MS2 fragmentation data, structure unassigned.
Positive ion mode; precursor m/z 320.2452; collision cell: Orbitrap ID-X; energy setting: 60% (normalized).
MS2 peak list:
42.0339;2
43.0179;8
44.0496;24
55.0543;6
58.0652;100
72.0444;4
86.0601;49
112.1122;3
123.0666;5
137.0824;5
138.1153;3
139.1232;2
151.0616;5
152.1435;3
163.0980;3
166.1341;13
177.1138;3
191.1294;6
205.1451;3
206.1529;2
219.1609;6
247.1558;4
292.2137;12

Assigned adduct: [M+H]+. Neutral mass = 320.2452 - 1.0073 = 319.2379 Da.
5 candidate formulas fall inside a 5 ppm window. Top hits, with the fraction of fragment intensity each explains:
C14H30FN5O2 -1.3 ppm, 75%
C17H29N5O +2.2 ppm, 100%
C15H34N3O2P -2.9 ppm, 75%
C16H34ClN3O -3.5 ppm, 72%
C17H37NS2 +3.7 ppm, 55%
C17H29N5O explains the most fragment signal, so it is taken as the formula (+2.2 ppm, 6 rings plus double bonds).
Explained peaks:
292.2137 C15H26N5O+, loss of ethylene (C2H4)
86.0601 C4H8NO+, loss of C13H22N4
58.0652 C3H8N+, loss of C14H22N4O
44.0496 C2H6N+, loss of C15H24N4O
43.0179 C2H3O+, loss of C15H27N5
Q: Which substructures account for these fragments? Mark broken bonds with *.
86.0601 *CC(=O)N(C)C
Hence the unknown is CC1CC(C)CN(c2nnc(C3CCC3)n2CC(=O)N(C)C)C1, corresponding to C17H29N5O.
